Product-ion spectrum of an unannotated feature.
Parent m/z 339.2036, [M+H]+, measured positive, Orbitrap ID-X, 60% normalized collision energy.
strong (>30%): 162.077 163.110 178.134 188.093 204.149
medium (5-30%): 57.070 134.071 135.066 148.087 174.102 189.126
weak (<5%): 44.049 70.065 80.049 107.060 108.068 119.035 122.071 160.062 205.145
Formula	C17H22N8
Groups	aniline nitrogen, piperazine, pyrazole, pyrimidine
Smiles	CC(C)(C)c1ccc(N2CCN(c3ncnc4[nH]ncc34)CC2)nn1
